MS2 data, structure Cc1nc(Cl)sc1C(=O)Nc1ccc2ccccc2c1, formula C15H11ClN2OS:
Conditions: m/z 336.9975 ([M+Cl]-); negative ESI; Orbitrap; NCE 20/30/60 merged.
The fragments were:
strong (>30%): 301.0199 131.9672
medium (5-30%): 70.9955
